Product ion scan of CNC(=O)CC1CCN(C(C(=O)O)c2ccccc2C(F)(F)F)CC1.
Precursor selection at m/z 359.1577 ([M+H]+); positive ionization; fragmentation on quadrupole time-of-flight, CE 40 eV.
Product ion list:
284.0899|1000 C14H13F3NO2+
140.1077|853 C8H14NO+
313.1528|640 C16H20F3N2O+
82.0660|369 C5H8N+
155.0308|308 C8H5F2O+
126.0920|245 C7H12NO+
83.0501|161 C5H7O+
80.0504|160
98.0969|154 C6H12N+
328.1162|150 C16H17F3NO3+
84.0815|150 C5H10N+
83.0863|138 C6H11+
282.1111|116 C15H15F3NO+
183.0265|113
203.0321|113 C9H6F3O2+
69.0583|78 C4H7N+
